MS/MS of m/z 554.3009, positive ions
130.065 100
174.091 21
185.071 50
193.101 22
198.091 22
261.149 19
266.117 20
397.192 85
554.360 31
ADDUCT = [M+H-2H2O]+
FORMULA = C34H43N3O6
FRAGMENTS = 193.101 C15H13+, 185.071 C11H9N2O+, 130.065 C9H8N+
CLASS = Indoles
GROUPS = amide, lactam, ketone, alcohol, benzene ring, indole
SMILES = CC(=O)NC1CC(=O)C23C(=O)NC(Cc4c[nH]c5ccccc45)C2C(C)=C(C)C(O)C3C=CCC(C)C=C(C)C(O)C1O
INSTRUMENT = Orbitrap ID-X
COLLISION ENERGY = merged NCE 20/60
